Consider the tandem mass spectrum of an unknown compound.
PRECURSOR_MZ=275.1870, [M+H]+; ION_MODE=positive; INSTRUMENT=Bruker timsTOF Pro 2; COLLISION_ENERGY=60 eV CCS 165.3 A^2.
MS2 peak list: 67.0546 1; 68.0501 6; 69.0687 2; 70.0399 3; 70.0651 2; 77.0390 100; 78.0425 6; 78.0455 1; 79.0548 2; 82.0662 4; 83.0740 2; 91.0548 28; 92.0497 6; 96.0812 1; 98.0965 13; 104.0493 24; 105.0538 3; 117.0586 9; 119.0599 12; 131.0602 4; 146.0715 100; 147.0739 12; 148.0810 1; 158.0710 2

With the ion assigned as [M+H]+, the free molecule has mass 275.1870 - 1.0073 = 274.1797.
10 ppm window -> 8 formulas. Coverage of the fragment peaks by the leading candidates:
C15H22N4O +1.3 ppm, 91%
C13H27N2O2P -4.7 ppm, 45%
C14H27ClN2O -5.4 ppm, 39%
C8H19FN10 +6.9 ppm, 50%
best_formula=C15H22N4O ppm_error=+1.3 rdbe=7
Fragment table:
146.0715 C8H8N3+, loss of C7H15NO
98.0965 C6H12N+, loss of C9H11N3O
82.0662 C5H8N+, loss of C10H15N3O
77.0390 C6H5+, loss of C9H18N4O; phenyl
68.0501 C4H6N+, loss of C11H17N3O
Q: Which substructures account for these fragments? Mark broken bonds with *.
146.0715 *c1nncn1-c1ccccc1
98.0965 *CNCC(*)(C)CC
82.0662 *NCC(*)(C)CC
77.0390 *c1ccccc1
Assigned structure CCC(C)(CNCc1nncn1-c1ccccc1)OC; molecular formula C15H22N4O.
